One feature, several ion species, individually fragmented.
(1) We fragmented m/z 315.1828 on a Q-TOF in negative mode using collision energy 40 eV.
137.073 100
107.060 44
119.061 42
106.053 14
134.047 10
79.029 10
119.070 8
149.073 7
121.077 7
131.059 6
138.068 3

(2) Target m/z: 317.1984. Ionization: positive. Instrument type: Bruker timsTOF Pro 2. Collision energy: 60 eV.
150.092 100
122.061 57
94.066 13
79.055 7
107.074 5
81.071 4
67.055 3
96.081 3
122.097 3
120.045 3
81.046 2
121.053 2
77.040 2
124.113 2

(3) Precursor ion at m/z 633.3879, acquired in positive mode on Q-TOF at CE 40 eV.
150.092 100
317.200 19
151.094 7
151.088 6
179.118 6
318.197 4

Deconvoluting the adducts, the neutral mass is 316.1901 from 315.1828 as [M-H]-, 316.1911 from 317.1984 as [M+H]+, 316.1903 from 633.3879 as [2M+H]+.
FORMULA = C17H24N4O2
FRAGMENTS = from the [M-H]- precursor, 137.073 C7H9N2O-, 134.047 C7H6N2O-, 119.061 C7H7N2-, 107.060 C6H7N2-, 106.053 C6H6N2-
SMILES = CCn1c(C)cc(C(=O)NCC2CCOC2c2cn[nH]c2)c1C
